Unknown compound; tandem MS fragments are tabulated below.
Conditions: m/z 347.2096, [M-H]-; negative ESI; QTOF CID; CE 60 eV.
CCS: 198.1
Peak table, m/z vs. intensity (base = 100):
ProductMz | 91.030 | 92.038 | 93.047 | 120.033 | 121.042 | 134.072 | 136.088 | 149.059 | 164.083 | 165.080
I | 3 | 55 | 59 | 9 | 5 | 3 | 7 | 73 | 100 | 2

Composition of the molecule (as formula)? C18H28N4O3. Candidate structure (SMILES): CC(C)C1OCCCC1CNC(=O)Nc1ccnc(C(=O)N(C)C)c1.
